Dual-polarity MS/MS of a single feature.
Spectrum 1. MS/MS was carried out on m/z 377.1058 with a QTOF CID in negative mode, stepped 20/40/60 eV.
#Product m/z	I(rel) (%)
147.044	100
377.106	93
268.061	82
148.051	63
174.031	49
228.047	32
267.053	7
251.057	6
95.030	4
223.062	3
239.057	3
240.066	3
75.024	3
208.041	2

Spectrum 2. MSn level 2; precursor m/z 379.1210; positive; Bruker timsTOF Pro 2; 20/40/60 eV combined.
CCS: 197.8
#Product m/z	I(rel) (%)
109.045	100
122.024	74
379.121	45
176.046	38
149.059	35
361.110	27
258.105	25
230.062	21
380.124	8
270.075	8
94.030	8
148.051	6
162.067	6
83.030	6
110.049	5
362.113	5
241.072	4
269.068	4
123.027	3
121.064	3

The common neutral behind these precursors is 378.1131 from 377.1058 as [M-H]-, 378.1137 from 379.1210 as [M+H]+.
formula	C20H15FN4O3
fragments	from the [M-H]- precursor, 268.061 C13H8N4O3-, 267.053 C13H7N4O3-, 228.047 C13H7FNO2-, 174.031 C8H4N3O2-, 148.051 C7H6N3O-
smiles	O=C(Nc1ccc2[nH]c(=O)[nH]c2c1)c1cccnc1OCc1ccccc1F
